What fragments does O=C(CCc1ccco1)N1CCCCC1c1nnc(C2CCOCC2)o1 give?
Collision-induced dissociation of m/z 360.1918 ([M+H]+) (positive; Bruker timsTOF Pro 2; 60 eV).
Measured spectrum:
Product m/z	INTENSITY
155.0817	8
137.0718	4
111.0552	2
84.0812	100
81.0339	14
